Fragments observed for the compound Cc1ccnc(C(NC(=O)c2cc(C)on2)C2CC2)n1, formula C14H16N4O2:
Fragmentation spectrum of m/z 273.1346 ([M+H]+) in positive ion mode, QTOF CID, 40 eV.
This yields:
weak, up to 5% | 110.024 [C5H4NO2+]; 120.081
medium, 5 to 30% | 131.061 [C8H7N2+]; 145.076 [C9H9N2+]
strong, over 30% | 132.069 [C8H8N2+]; 147.092 [C9H11N2+]
